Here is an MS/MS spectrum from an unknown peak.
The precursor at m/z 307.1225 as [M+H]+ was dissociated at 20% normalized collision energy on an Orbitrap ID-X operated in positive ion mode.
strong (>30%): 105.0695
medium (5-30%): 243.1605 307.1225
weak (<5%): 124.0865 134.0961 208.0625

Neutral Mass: 306.1150
Fragments: 105.0695 C8H9+
Formula: C14H18N4O2S
Smiles: Cc1cccc(CS(=O)(=O)N2CC(Cn3ccnn3)C2)c1
